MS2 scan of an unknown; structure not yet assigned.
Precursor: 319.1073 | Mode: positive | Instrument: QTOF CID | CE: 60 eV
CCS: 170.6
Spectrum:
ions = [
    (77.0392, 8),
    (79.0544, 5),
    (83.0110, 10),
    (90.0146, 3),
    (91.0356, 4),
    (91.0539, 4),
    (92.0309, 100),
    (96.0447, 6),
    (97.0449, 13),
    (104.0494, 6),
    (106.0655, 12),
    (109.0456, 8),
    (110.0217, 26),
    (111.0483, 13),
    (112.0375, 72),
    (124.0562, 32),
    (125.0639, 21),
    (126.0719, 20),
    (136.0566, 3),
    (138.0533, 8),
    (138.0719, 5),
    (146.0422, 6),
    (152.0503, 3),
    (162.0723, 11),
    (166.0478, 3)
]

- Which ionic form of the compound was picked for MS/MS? [M+H]+
- What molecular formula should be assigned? C14H14F4N2O2
- Putative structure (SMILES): C1C(=O)N(CC(F)(F)F)CC1C(=O)Nc1cc(C)ccc1F
- What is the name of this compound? N-(2-fluoro-5-methylphenyl)-5-oxo-1-(2,2,2-trifluoroethyl)pyrrolidine-3-carboxamide
